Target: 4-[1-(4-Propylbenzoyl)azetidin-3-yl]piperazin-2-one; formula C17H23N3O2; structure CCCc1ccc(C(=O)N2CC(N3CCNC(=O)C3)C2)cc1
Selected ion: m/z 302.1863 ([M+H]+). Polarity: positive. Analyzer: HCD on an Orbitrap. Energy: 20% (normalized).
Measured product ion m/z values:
111.091=9%(C6H11N2+) 139.086=18%(C7H11N2O+) 147.080=100%(C10H11O+) 243.149=4%(C15H19N2O+) 274.192=12%(C16H24N3O+) 302.186=26%(C17H24N3O2+)
